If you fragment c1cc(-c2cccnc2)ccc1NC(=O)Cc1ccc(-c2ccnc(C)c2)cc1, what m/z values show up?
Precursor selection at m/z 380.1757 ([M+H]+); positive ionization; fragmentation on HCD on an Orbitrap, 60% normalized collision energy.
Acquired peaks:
+++ (above 30% of base peak): 183.104 [C13H13N+]
++ (5-30%): 210.092 [C14H12NO+]
+ (below 5%): 182.097 [C13H12N+]	184.112 [C13H14N+]	170.084 [C11H10N2+]	167.073 [C12H9N+]
